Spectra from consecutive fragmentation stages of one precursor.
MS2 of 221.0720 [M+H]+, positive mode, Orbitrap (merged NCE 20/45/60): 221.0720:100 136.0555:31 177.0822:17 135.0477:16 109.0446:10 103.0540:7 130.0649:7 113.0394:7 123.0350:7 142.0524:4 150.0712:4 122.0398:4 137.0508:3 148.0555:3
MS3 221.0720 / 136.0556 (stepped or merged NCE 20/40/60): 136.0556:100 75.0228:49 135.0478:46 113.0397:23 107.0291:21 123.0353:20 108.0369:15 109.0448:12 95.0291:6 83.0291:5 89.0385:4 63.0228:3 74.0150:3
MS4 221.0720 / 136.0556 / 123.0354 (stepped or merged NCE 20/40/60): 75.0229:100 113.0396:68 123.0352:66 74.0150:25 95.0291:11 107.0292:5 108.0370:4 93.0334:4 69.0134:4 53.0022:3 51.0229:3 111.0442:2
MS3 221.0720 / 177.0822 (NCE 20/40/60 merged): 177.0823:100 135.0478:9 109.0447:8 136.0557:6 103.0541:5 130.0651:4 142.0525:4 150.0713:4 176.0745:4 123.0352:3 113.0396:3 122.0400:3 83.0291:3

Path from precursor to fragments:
C11H10FN2O2+, minus CO2 gives C10H10FN2+
{"formula": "C11H9FN2O2", "smiles": "Cc1c(C(=O)O)cnn1-c1ccccc1F"}
